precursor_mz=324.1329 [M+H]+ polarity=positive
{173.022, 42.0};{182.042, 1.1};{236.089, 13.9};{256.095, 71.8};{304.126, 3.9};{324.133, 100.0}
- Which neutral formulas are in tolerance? C11H14FN9O2 (+0.5 ppm), C16H16F3N3O (+3.3 ppm), C17H22ClNO3 (-9.9 ppm); 42 CHNOPSFCl formulas within 10 ppm
- Which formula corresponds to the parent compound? C16H16F3N3O
- What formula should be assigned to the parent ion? C16H17F3N3O+
- Suggested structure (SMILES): O=C(c1ccccc1C(F)(F)F)N1CCCC(n2cccn2)C1
- Name: 3-(1H-pyrazol-1-yl)-1-[2-(trifluoromethyl)benzoyl]piperidine
- Which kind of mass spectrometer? Bruker timsTOF Pro 2
- Energy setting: 20 eV
- Collision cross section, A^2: 161.9
